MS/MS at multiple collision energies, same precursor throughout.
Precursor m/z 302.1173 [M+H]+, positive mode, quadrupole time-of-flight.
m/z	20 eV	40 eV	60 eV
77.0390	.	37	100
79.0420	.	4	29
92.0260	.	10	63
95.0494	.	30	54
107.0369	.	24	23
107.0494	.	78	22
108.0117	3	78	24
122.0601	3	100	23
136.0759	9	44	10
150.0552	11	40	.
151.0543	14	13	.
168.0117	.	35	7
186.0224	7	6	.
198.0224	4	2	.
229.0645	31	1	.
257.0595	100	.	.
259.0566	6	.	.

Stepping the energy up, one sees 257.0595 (C10H13N2O4S+) lose its lead to 77.0390 (C6H5+).
FRAGMENTS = 257.0595 C10H13N2O4S+; 229.0645 C9H13N2O3S+; 150.0552 C8H8NO2+; 136.0759 C8H10NO+; 122.0601 C7H8NO+; 108.0117 C2H6NO2S+; 107.0494 C7H7O+; 107.0369 C6H5NO+
FORMULA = C12H19N3O4S
SMILES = COc1cccc(NC(=O)CN(C)S(=O)(=O)N(C)C)c1
